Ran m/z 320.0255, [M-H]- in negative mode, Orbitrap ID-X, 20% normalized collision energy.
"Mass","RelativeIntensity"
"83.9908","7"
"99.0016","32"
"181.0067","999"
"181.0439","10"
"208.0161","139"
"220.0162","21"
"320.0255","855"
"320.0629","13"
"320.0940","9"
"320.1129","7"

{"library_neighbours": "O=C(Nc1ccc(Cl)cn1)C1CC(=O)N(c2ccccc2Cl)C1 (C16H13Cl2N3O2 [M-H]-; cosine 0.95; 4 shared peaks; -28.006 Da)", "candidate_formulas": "C9H13Cl2N7S (-0.8 ppm), C7H8F5N5O2S (+2.8 ppm), C14H12ClN3O2S (-3.4 ppm), C8H11ClF3N3O5 (-3.6 ppm); 40 CHNOPSFCl formulas within 5 ppm", "formula": "C14H12ClN3O2S", "smiles": "O=C(Nc1nccs1)C1CC(=O)N(c2cccc(Cl)c2)C1", "name": "1-(3-chlorophenyl)-5-oxo-N-(1,3-thiazol-2-yl)-3-pyrrolidinecarboxamide"}
